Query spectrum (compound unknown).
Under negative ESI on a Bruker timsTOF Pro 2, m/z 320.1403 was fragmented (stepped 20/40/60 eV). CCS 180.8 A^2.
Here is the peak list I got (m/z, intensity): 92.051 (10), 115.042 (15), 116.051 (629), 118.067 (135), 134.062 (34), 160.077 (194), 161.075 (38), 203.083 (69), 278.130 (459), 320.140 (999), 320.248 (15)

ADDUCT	[M-H]-
NEUTRAL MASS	321.1477
PRECURSOR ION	C19H18N3O2-
NEUTRAL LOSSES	C2H2O (ketene) to 278.130
FORMULA	C19H19N3O2
GROUPS	amide, benzene ring, indole
SMILES	CC(=O)Nc1cccc(C(C)NC(=O)c2cc3ccccc3[nH]2)c1
NAME	N-[1-(3-acetamidophenyl)ethyl]-1H-indole-2-carboxamide
